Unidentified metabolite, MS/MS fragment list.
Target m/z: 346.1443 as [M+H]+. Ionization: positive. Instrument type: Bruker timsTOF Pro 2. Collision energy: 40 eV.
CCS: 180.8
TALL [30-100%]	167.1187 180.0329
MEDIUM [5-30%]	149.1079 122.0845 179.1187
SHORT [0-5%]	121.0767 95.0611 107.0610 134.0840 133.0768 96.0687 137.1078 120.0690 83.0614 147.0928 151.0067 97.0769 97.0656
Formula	C17H20ClN5O
Smiles	Cc1nc(NCC2CCCOC2c2nccn2C)c(Cl)cc1C#N
